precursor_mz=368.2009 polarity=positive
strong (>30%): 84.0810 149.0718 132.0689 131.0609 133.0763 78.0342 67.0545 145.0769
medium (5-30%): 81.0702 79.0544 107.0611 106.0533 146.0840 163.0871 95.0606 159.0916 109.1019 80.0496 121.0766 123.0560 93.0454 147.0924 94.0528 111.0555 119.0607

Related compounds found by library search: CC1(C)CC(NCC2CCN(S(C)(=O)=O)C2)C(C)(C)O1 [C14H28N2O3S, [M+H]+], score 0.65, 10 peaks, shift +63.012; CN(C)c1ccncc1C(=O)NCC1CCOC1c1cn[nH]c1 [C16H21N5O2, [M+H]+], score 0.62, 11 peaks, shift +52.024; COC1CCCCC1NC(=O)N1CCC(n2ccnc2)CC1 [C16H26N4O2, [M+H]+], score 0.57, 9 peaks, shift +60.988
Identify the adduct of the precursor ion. [M+H]+
MONOISOTOPIC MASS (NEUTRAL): 367.1930
Which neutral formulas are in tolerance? C18H29N3O3S (+1.8 ppm), C23H26FNO2 (-3.1 ppm), C18H32ClF2NS (+6.6 ppm); 44 CHNOPSFCl formulas within 10 ppm
Write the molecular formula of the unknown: C18H29N3O3S
What's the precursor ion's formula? C18H30N3O3S+
Write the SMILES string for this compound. C1CCCCN1S(=O)(=O)c1ccc(NCC2(C(O)C(C)C)CC2)nc1
Proper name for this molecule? 2-methyl-1-[1-({[5-(piperidine-1-sulfonyl)pyridin-2-yl]amino}methyl)cyclopropyl]propan-1-ol
MS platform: Bruker timsTOF Pro 2
CE: 60 eV
Collision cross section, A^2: 193.8
